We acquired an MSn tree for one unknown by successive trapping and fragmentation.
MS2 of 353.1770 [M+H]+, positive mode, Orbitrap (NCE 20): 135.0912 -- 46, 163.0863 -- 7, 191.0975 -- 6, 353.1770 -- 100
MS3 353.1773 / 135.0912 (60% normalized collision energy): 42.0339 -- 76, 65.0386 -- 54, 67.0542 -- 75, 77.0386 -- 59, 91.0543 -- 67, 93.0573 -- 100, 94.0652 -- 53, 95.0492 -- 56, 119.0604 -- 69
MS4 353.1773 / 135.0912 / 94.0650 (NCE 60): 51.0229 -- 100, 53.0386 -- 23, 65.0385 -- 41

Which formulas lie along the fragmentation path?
C20H22FN4O+, minus C12H11FN2O gives C8H11N2+, minus C2H3N gives C6H8N+
formula: C20H21FN4O
smiles: Cn1ncc2c1CC(c1nc(C3(c4cc(F)ccc4C)CC3)no1)CC2
